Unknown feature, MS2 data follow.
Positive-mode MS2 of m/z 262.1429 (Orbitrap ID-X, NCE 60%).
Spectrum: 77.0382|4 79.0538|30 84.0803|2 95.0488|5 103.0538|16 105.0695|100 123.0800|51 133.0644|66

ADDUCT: [M+H]+
NEUTRAL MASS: 261.1365
FORMULA: C15H19NO3
SMILES: Cc1cc(C)cc(C(=O)N2CCCC(C(=O)O)C2)c1
